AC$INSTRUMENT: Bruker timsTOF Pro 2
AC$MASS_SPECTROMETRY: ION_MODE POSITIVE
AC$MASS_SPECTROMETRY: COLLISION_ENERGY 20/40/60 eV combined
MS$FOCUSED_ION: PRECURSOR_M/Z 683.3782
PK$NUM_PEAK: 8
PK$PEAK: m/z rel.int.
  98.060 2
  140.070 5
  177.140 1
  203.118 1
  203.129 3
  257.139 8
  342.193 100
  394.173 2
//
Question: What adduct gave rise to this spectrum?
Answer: [2M+H]+
Question: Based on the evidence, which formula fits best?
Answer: C18H23N5O2
Question: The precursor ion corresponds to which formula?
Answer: C36H47N10O4+
Question: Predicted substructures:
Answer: lactam, pyridine, piperidine
Question: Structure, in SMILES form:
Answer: O=C1CCCN1CCc1nc(-c2ccc(N3CCCCC3)nc2)no1
